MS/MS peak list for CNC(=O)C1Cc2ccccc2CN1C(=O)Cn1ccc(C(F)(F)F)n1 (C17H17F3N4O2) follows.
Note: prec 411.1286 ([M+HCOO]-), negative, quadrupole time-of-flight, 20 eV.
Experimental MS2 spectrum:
215.0827 (1000) C12H11N2O2-
365.1238 (150) C17H16F3N4O2-
129.0264 (58) C5H3F2N2-
149.0331 (52) C5H4F3N2-
158.0610 (37) C10H8NO-
172.0761 (23) C11H10NO-
135.0169 (23) C4H2F3N2-
